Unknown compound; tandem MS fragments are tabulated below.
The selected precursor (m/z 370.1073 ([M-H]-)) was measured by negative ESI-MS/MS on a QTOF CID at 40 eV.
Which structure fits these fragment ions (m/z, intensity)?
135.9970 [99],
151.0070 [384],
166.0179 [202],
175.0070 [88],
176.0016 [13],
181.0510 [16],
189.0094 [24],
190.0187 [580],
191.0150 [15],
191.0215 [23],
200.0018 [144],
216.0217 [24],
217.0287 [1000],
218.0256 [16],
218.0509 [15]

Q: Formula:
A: C18H18ClN5O2
Q: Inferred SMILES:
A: CC1(C)OCC2CC21NC(=O)Nc1ccn(-c2ccc(Cl)cc2C#N)n1
Q: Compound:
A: 1-[1-(4-chloro-2-cyanophenyl)-1H-pyrazol-3-yl]-3-{2,2-dimethyl-3-oxabicyclo[3.1.0]hexan-1-yl}urea
